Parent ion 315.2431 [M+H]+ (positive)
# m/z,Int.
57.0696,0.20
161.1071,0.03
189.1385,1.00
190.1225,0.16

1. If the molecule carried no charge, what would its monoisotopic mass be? 314.2358
2. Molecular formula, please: C20H30N2O
3. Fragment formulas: 189.1385 C12H17N2+, 57.0696 C4H9+
4. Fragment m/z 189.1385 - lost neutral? C8H14O
5. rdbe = 7
6. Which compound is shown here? N-{1H,2H,3H,5H,6H,7H,8H-CYCLOPENTA[B]QUINOLIN-9-YL}-2-PROPYLPENTANAMIDE
7. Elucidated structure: CCCC(CCC)C(=O)Nc1c2c(nc3c1CCC3)CCCC2
8. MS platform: Orbitrap ID-X
9. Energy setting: NCE 60%
